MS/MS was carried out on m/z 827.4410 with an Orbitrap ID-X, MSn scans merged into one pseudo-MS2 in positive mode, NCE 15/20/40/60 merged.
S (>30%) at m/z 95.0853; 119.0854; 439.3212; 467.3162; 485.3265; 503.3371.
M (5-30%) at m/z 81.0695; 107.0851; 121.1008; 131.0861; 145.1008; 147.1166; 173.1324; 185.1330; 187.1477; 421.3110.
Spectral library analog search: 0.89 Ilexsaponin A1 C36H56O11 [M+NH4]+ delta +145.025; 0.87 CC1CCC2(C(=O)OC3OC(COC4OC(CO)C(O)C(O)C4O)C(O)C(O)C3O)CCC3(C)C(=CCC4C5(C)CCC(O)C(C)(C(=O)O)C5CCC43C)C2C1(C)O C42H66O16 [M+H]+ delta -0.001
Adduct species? [M+H]+
From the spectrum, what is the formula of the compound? C42H66O16
Deduce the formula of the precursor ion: C42H67O16+
Can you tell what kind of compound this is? Prenol lipids / Triterpenoids
Give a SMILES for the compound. CC1(C)CCC2(C(=O)OC3OC(COC4OC(CO)C(O)C(O)C4O)C(O)C(O)C3O)CCC3(C)C(=CCC4C5(C)CCC(O)C(C)(C(=O)O)C5CCC43C)C2C1O
